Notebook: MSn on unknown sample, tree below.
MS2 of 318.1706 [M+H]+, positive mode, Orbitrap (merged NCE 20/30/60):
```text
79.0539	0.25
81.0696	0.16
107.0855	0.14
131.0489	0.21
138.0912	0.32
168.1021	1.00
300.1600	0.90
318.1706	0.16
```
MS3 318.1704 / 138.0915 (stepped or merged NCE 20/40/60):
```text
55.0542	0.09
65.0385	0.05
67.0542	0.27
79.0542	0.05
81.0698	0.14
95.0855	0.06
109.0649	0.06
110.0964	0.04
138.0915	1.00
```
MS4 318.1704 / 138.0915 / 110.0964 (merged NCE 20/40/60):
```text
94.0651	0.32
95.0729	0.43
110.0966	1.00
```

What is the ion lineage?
C18H24NO4+, minus C10H12O3 gives C8H12NO+, minus CO gives C7H12N+
1. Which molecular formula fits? C18H23NO4
2. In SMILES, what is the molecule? C1COCCC12CCN(C(=O)CC(C(=O)O)c1ccccc1)C2
